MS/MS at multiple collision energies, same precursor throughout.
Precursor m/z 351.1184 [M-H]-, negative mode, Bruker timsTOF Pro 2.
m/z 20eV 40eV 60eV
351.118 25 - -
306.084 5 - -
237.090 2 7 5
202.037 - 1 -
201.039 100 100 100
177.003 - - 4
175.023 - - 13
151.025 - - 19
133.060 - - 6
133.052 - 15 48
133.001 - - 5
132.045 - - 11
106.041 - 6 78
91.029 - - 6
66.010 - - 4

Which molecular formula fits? C15H15F3N6O. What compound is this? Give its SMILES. Cc1cc(N(CCO)Cc2cccnc2)n2nc(C(F)(F)F)nc2n1. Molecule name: 2-{[5-methyl-2-(trifluoromethyl)-[1,2,4]triazolo[1,5-a]pyrimidin-7-yl][(pyridin-3-yl)methyl]amino}ethan-1-ol.
